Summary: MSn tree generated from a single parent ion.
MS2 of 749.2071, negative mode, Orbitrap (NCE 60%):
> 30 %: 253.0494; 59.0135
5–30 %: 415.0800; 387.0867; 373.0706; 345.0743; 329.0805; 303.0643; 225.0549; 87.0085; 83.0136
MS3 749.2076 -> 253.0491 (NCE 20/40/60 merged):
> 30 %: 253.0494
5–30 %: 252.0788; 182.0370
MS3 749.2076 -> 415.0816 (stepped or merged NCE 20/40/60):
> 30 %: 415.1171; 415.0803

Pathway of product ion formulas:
C38H37O16- -(C23H28O12)-> C15H9O4-
C38H37O16- -(C14H22O9)-> C24H15O7-
ADDUCT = [M-H]-
FORMULA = C38H38O16
CLASS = Lignans, neolignans and related compounds
NP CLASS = Polyketides / Polycyclic aromatic polyketides / Angucyclines
SMILES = CC(=O)OC(C)C1C(C)(O)CC(=O)C23OC12C(=O)c1ccc(-c2ccc4c(c2O)C(O)C25OC2(C4=O)C(C(C)OC(C)=O)C(C)(O)CC5=O)c(O)c1C3O
NAME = Julichrome Q3-3
REPORTED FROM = Streptomyces afghaniensis
